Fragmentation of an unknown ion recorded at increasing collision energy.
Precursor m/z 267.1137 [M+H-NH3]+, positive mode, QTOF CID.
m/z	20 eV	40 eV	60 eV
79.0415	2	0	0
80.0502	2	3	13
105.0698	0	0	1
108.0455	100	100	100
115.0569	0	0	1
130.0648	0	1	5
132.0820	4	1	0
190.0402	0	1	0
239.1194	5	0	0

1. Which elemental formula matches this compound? C16H17N3O2
2. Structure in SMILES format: Cc1[nH]ccc1C(=O)N1Cc2ccccc2CC1C(N)=O
